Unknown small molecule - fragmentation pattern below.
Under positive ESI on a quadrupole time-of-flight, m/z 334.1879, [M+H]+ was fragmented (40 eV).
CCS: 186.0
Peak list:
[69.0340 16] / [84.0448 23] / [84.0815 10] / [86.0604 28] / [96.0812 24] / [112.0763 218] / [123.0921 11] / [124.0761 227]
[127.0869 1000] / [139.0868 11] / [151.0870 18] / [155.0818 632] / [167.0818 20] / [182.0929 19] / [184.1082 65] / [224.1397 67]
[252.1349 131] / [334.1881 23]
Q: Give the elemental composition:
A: C16H23N5O3
Q: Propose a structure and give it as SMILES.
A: CC1(C)NC(=O)N(CCN2CCC(c3nc(C4CC4)no3)C2)C1=O
Q: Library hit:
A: 3-{2-[3-(3-cyclopropyl-1,2,4-oxadiazol-5-yl)pyrrolidin-1-yl]ethyl}-5,5-dimethylimidazolidine-2,4-dione
